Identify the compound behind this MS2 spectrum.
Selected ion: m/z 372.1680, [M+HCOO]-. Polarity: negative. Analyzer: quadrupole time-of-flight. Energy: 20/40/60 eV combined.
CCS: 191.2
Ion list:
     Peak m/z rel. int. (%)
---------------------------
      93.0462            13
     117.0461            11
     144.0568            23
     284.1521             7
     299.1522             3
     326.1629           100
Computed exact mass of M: 327.1695
Main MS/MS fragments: 326.1629 C17H20N5O2-; 284.1521 C15H18N5O-; 144.0568 C8H6N3-; 93.0462 C5H5N2-
Neutral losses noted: CH2O2 (formic acid from the adduct) to 326.1629
Neutral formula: C17H21N5O2
Contained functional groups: amide, pyridine, piperidine, pyrazole
Connectivity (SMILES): O=C(C)N1CCC(NC(=O)c2cnn(-c3ccncc3)c2)CC1C
